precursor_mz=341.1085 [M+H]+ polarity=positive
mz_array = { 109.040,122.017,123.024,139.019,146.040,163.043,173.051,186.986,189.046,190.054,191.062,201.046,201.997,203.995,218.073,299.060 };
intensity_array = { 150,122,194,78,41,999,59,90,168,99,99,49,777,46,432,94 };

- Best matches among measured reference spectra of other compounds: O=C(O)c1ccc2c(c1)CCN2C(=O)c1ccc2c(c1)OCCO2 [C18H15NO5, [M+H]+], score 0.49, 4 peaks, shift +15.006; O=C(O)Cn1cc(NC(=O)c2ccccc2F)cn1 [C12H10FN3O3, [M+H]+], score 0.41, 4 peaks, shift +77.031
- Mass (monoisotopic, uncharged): 340.1005
- Give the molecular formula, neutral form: C14H17FN4O3S
- Any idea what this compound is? 2-fluoro-N-(1-methyl-1H-pyrazol-4-yl)-5-[(propan-2-yl)sulfamoyl]benzamide
- Proposed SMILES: CC(C)NS(=O)(=O)c1ccc(F)c(C(=O)Nc2cnn(C)c2)c1
- Which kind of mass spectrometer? Bruker timsTOF Pro 2
- Energy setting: 40 eV
- CCS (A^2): 189.8
